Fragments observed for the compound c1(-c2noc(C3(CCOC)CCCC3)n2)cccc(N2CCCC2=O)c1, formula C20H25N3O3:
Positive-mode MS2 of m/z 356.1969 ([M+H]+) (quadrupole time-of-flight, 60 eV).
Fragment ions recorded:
m/z:
67.055 77.039 91.055 93.071 95.086 104.050 115.055 117.058 132.045 132.081 160.077 187.087 202.098 214.098
Abund:
5 9 10 16 100 14 8 11 17 7 60 7 7 11
ann:
[C5H7+] [C6H5+] [C7H7+] [C7H9+] [C7H11+] [C7H6N+] [C9H7+] [C8H7N+] [C8H6NO+] [C9H10N+] [C10H10NO+] [C11H11N2O+] [C11H12N3O+] [C12H12N3O+]
